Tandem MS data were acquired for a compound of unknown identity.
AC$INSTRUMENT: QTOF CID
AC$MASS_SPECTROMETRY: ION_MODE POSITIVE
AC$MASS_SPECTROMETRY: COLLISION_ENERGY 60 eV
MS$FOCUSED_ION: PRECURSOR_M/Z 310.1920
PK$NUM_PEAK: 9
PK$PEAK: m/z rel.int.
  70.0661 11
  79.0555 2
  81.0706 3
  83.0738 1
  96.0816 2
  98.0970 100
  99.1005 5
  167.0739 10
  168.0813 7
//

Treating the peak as [M+H]+ leaves a neutral of 310.1920 - 1.0073 = 309.1847 Da.
Within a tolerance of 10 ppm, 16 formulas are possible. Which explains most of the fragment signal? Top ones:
C19H23N3O +2.0 ppm, 96%
C11H27N5O3S +4.1 ppm, 95%
C12H20FN9 +7.0 ppm, 92%
Equal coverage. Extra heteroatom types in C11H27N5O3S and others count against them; C19H23N3O stands (+2.0 ppm, RDBE 10).
Product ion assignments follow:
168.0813 C12H10N+, loss of C7H14N2O
167.0739 C12H9N+, loss of C7H15N2O
98.0970 C6H12N+, loss of C13H12N2O
70.0661 C4H8N+, loss of C15H16N2O
Interpreted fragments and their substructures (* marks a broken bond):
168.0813 *Cc1cccc(-c2ccccn2)c1
167.0739 *Cc1cccc(-c2ccccn2)c1
98.0970 *C1(C)CCCCN1
70.0661 *CCCCN*
The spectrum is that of 2-methyl-N-{[3-(pyridin-2-yl)phenyl]methyl}piperidine-2-carboxamide, C19H23N3O, SMILES C1CCC(C)(C(=O)NCc2cccc(-c3ccccn3)c2)NC1.
